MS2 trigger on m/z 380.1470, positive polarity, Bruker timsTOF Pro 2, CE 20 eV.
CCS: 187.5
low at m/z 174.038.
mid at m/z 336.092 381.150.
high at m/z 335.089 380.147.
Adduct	[M+H]+
Candidate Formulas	C18H25N3O2S2 (+2.4 ppm), C16H22N5O4P (-3.2 ppm), C15H29ClF3NS2 (+4.0 ppm), C15H23F2N3O4S (+5.2 ppm); 103 CHNOPSFCl formulas within 10 ppm
Formula	C18H25N3O2S2
Groups	secondary amine, sulfonamide, benzene ring, piperidine, thiazole
Smiles	CCNCC1CCN(S(=O)(=O)c2cccc(-c3nc(C)cs3)c2)CC1
